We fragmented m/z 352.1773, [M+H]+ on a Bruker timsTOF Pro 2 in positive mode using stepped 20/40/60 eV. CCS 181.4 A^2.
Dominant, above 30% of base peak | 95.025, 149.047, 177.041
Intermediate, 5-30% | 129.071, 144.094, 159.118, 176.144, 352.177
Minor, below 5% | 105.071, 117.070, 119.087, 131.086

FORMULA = C19H21N5O2
SMILES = Cc1ccc(C)c(C2CCCN2C(=O)Cn2ncn3nccc3c2=O)c1
NAME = 5-{2-[2-(2,5-dimethylphenyl)pyrrolidin-1-yl]-2-oxoethyl}-4H,5H-pyrazolo[1,5-d][1,2,4]triazin-4-one
